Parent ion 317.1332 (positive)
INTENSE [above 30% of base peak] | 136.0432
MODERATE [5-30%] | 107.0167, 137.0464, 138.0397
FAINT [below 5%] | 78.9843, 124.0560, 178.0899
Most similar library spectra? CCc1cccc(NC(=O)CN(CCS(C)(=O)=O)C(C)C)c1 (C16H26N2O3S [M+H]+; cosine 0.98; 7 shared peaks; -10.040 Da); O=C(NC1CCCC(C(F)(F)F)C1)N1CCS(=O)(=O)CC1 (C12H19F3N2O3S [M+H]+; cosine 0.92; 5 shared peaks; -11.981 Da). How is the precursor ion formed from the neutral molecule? [M+H]+. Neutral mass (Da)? 316.1257. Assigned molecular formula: C14H21FN2O3S. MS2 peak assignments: 178.0899 C7H16NO2S+, 136.0432 C4H10NO2S+, 107.0167 C3H7O2S+, 78.9843 CH3O2S+. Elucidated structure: O=C(CN(CCS(C)(=O)=O)C(C)C)Nc1ccc(F)cc1. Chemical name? N-(4-fluorophenyl)-2-[(2-methanesulfonylethyl)(propan-2-yl)amino]acetamide. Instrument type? Bruker timsTOF Pro 2. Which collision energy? 40 eV. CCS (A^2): 171.6.
